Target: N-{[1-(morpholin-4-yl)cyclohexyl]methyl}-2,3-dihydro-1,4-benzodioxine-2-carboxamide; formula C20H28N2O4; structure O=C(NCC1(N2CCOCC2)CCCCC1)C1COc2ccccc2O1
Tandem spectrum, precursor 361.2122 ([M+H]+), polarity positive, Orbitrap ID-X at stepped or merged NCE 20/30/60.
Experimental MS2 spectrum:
below 5%: 55.054 [C4H7+], 93.070 [C7H9+]. 5-30%: 67.054 [C5H7+], 70.065 [C4H8N+], 107.049 [C7H7O+], 112.112 [C7H14N+], 164.070 [C9H10NO2+], 180.065 [C9H10NO3+], 192.065 [C10H10NO3+]. above 30% of base peak: 88.075 [C4H10NO+], 95.085 [C7H11+], 135.044 [C8H7O2+], 274.144 [C16H20NO3+], 361.212 [C20H29N2O4+].
